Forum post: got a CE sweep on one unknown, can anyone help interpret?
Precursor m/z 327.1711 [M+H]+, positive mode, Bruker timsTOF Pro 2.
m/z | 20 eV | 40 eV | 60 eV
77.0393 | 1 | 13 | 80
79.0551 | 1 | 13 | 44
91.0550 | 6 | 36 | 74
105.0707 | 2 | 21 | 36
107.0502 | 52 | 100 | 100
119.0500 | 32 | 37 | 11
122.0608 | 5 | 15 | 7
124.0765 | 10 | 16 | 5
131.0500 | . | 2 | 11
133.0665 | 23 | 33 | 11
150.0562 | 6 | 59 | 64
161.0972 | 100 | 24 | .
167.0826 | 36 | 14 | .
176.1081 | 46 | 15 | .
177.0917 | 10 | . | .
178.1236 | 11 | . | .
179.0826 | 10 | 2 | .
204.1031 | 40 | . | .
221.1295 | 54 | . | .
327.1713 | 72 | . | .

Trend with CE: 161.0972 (C11H13O+) dominant early, 107.0502 (C7H7O+) dominant late.
FRAGMENTS: 204.1031 C12H14NO2+, 179.0826 C9H11N2O2+, 178.1236 C11H16NO+, 176.1081 C11H14NO+, 167.0826 C8H11N2O2+, 161.0972 C11H13O+, 150.0562 C8H8NO2+, 133.0665 C9H9O+
FORMULA: C19H22N2O3
SMILES: O=C(NCc1ccccc1OCC1CC1)c1noc2c1CCCC2
